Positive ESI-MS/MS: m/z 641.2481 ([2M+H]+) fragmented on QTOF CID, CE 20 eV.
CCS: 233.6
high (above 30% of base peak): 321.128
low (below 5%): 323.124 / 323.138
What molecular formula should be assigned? C16H20N2O3S
